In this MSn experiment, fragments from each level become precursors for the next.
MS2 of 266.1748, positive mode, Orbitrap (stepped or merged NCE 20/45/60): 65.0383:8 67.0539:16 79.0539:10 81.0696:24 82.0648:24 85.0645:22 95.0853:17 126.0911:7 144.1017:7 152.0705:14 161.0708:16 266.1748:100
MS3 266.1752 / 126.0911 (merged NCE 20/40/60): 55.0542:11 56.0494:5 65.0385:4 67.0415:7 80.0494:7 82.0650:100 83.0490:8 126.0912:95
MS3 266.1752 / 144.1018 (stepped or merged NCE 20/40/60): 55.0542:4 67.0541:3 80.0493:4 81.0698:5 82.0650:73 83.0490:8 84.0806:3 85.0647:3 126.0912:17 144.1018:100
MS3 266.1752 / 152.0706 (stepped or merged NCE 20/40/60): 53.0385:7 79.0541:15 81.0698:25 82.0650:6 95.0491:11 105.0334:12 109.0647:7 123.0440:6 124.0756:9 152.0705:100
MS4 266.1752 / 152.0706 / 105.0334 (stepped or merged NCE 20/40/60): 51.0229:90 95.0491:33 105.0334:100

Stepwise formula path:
C15H24NO3+, minus C8H12O2 gives C7H12NO+
C15H24NO3+, minus C8H10O gives C7H14NO2+
C15H24NO3+, minus C7H14O gives C8H10NO2+, minus CH5NO gives C7H5O+
Adduct	[M+H]+
Formula	C15H23NO3
Smiles	C1CC=CCCC1C(=O)N1CCC(CC(=O)O)CC1
